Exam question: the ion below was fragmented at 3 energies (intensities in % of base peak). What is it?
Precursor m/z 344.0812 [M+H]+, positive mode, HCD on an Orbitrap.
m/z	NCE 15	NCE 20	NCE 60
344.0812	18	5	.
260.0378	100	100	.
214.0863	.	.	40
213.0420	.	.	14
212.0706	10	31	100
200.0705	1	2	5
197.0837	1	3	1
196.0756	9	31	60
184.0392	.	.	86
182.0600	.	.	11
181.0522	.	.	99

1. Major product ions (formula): 260.0378 C13H10NO3S+; 196.0756 C13H10NO+; 182.0600 C12H8NO+; 181.0522 C12H7NO+
2. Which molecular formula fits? C15H13N5O3S
3. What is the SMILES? CCN1C(=O)c2cccc3c(S(=O)(=O)Nc4ncn[nH]4)ccc1c23
